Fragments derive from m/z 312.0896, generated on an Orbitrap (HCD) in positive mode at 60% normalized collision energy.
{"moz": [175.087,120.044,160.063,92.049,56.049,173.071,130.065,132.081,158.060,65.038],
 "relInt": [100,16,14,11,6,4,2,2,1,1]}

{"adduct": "[M+H]+", "candidate_formulas": "C9H15ClF5N3O (-0.2 ppm), C8H15F5N3O2P (+0.4 ppm), C17H14ClN3O (-0.7 ppm), C15H18FNOS2 (+3.0 ppm); 22 CHNOPSFCl formulas within 5 ppm", "formula": "C17H14ClN3O", "smiles": "CCc1nc2ccccc2c(=O)n1N=Cc1ccc(Cl)cc1", "name": "3-[(4-chlorobenzylidene)amino]-2-ethyl-4(3H)-quinazolinone"}
